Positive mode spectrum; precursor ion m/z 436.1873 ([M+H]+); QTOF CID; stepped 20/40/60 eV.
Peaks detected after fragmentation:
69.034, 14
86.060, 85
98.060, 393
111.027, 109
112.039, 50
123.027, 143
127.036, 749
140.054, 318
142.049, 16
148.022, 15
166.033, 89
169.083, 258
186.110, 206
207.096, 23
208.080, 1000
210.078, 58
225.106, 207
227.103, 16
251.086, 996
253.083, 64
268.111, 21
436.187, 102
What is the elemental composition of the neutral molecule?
C22H27F2N3O2S
SMILES:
CCCC(NC(=O)NCCCC(=O)N1CCc2sccc2C1)c1ccc(F)cc1F
